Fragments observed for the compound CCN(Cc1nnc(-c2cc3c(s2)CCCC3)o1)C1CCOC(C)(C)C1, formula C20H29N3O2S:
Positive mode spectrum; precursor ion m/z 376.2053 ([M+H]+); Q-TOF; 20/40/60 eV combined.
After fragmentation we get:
n,mz,RA,Annotation
1,83.0858,0.02,C6H11+
2,85.0652,0.07,C5H9O+
3,86.0969,0.06,C5H12N+
4,113.0966,0.04,C7H13O+
5,114.0919,0.48,C6H12NO+
6,165.0380,0.04,
7,170.1550,1.00,C10H20NO+
8,207.0597,0.03,C10H11N2OS+
9,264.1176,0.05,C13H18N3OS+
10,302.1336,0.02,C16H20N3OS+
11,376.2065,0.20,C20H30N3O2S+
